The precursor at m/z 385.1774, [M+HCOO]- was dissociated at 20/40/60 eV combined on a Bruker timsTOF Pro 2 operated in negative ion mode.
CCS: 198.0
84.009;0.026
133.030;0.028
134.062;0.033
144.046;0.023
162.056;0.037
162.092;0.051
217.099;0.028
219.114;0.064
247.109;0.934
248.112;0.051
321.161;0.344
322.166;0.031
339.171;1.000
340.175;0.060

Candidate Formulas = C14H30Cl2N4O (-1.4 ppm), C20H24N2O3 (+1.5 ppm), C10H25FN8O2S (-3.9 ppm); 43 CHNOPSFCl formulas within 10 ppm
Formula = C20H24N2O3
Smiles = CCCNC(=O)c1cccc(C(=O)NCC(O)Cc2ccccc2)c1
